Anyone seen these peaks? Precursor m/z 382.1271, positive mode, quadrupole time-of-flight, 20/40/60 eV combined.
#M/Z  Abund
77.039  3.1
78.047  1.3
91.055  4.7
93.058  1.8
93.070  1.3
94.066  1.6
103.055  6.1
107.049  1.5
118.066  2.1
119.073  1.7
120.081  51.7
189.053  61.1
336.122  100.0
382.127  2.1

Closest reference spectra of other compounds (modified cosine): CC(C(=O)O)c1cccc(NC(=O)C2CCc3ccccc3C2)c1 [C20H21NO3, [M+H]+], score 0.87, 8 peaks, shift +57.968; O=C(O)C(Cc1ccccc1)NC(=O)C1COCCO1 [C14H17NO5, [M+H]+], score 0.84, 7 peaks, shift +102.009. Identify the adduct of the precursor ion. [M+H]+. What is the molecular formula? C19H18F3NO4. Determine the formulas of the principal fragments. 336.122 C18H17F3NO2+, 189.053 C9H8F3O+, 120.081 C8H10N+, 103.055 C8H7+, 91.055 C7H7+. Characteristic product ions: 91.055 = benzyl/tropylium. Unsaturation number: 10. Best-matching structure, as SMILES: c1(NC(=O)Cc2cccc(OCC(F)(F)F)c2)cccc(C(C)C(=O)O)c1. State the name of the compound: 2-(3-{2-[3-(2,2,2-trifluoroethoxy)phenyl]acetamido}phenyl)propanoic acid.
